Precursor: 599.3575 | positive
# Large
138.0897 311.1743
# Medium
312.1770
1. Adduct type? [2M+Na]+
2. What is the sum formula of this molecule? C17H24N2O2
3. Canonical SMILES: CC1CCN(C(=O)NCc2ccc3c(c2)CCC3)C1CO
4. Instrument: Bruker timsTOF Pro 2
5. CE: 60 eV
6. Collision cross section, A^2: 239.7
